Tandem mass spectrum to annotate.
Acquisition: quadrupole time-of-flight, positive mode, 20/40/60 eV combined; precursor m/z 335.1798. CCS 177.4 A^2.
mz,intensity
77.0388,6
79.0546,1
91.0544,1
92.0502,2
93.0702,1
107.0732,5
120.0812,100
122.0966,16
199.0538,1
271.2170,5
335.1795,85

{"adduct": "[M+H]+", "neutral_mass": "334.1715", "precursor_ion": "C18H27N2O2S+", "fragments": "122.0966 C8H12N+; 120.0812 C8H10N+; 77.0388 C6H5+", "formula": "C18H26N2O2S", "groups": "sulfonamide, pyridine", "smiles": "C1CC23CS(=O)(=O)N(Cc4ccc(C)nc4C)C2CC1C3(C)C"}
